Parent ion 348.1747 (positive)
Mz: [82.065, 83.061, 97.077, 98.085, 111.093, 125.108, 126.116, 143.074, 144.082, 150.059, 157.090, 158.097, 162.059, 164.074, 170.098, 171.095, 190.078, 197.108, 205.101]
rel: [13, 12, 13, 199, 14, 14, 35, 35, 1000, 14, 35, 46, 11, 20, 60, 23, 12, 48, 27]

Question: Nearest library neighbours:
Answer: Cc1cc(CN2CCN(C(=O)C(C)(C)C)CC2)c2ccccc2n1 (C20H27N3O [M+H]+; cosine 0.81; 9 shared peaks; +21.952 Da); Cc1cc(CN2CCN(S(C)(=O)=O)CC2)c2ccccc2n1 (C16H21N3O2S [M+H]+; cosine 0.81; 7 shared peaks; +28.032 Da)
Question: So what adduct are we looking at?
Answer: [M+H]+
Question: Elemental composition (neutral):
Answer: C18H25N3O2S
Question: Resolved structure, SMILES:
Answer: Cc1cc(CN2CCN(CCS(C)(=O)=O)CC2)c2ccccc2n1
Question: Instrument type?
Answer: Bruker timsTOF Pro 2
Question: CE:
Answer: 40 eV
Question: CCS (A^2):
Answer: 185.5
